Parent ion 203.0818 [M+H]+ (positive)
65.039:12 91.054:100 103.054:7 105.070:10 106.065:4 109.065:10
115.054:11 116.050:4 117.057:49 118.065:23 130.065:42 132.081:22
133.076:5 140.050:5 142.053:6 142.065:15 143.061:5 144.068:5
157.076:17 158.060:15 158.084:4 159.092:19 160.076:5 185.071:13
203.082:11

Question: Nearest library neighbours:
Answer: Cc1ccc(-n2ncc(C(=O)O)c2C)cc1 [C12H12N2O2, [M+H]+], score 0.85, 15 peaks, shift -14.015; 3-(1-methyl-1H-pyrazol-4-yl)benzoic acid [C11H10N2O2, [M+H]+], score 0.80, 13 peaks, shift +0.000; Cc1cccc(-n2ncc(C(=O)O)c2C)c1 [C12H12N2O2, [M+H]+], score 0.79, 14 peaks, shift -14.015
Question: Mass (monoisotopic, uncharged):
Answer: 202.0742
Question: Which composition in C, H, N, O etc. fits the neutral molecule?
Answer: C11H10N2O2
Question: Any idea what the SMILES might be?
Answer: Cc1ccccc1-n1cc(C(=O)O)cn1
Question: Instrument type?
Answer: Orbitrap ID-X
Question: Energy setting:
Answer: NCE 45
